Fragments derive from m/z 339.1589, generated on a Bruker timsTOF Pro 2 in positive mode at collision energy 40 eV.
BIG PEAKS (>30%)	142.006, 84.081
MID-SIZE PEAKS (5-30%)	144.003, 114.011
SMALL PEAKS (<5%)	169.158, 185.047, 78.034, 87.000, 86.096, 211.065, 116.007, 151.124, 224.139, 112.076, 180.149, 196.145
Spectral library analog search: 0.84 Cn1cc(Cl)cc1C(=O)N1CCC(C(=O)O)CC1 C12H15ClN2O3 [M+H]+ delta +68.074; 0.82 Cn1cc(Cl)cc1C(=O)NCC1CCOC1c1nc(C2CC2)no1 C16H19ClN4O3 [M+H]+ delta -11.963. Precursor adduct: [M+H]+. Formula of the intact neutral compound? C16H23ClN4O2. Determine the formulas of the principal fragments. 142.006 C6H5ClNO+; 114.011 C5H5ClN+; 84.081 C5H10N+. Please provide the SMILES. Cn1cc(Cl)cc1C(=O)N1CCN(C2CCCCNC2=O)CC1.
